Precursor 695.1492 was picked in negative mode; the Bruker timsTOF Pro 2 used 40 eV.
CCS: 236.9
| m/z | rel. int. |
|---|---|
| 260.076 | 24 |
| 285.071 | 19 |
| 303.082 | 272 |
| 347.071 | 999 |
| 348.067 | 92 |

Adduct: [2M-H]-
Formula: C16H16N2O5S
Smiles: Cc1cc(S(=O)(=O)Nc2cccc(C)c2C(N)=O)ccc1C(=O)O
